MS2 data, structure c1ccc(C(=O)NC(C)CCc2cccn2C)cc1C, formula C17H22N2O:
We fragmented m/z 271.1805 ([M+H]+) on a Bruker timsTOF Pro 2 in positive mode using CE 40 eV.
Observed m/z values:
m/z: 212.1076,197.0825,119.0494,94.0654,93.0703,91.0547,65.0398
Int.: 22,64,997,513,44,1000,25
assignment: -,-,C8H7O+,C6H8N+,C7H9+,C7H7+,C5H5+
Ion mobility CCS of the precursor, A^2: 165.9
